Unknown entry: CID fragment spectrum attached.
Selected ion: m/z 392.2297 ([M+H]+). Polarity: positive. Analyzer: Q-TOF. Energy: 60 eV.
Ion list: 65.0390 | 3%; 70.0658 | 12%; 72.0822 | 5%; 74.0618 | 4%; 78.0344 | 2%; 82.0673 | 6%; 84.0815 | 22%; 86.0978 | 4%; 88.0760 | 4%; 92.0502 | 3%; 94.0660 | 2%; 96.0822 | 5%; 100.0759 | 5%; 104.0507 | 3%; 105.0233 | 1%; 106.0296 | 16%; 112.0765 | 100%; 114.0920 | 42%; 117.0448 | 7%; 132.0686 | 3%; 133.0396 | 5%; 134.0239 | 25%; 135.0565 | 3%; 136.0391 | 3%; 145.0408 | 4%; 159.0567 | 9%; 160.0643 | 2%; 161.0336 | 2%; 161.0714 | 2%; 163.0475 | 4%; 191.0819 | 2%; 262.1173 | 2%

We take [M+H]+, so the intact neutral weighs 392.2297 - 1.0073 = 391.2224 Da.
Accurate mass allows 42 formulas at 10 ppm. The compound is C19H29N5O4 (+1.2 ppm, 8 rings plus double bonds).
What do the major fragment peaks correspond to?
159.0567 C9H7N2O+, loss of C10H23N3O3
134.0239 C7H4NO2+, loss of C12H26N4O2
117.0448 C7H5N2+, loss of C12H25N3O4
114.0920 C6H12NO+, loss of C13H18N4O3
112.0765 C6H10NO+, loss of C13H20N4O3
106.0296 C6H4NO+, loss of C13H26N4O3
100.0759 C5H10NO+, loss of C14H20N4O3; methylene-morpholinium
84.0815 C5H10N+, loss of C14H20N4O4
70.0658 C4H8N+, loss of C15H22N4O4
These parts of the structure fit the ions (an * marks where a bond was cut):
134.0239 *C(=O)c1cncc(C(*)=O)c1
Everything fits CN1CCOC(CNC(=O)c2cncc(C(=O)NCC3CN(C)CCO3)c2)C1, a C19H29N5O4 molecule.
